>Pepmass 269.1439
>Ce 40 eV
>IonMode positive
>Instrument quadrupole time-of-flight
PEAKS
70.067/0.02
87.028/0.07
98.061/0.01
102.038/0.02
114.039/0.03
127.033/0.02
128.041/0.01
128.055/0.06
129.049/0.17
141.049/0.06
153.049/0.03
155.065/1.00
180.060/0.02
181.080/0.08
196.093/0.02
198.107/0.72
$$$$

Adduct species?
[M+H]+
exact_mass_neutral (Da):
268.1358
Formulas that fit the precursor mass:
C7H15F3N8 (-2.1 ppm), C12H26ClO2P (+2.7 ppm), C12H20N4OS (+3.1 ppm), C11H25ClN2OS (-3.7 ppm), C9H24N4OS2 (-9.4 ppm); 17 CHNOPSFCl formulas within 10 ppm
Chemical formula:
C12H20N4OS
Assign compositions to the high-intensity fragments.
198.107 C9H16N3S+, 181.080 C9H13N2S+, 155.065 C7H11N2S+, 141.049 C6H9N2S+, 129.049 C5H9N2S+
Structure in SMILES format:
Cc1nc(N2CCN(C(=O)C(C)N)CC2)sc1C
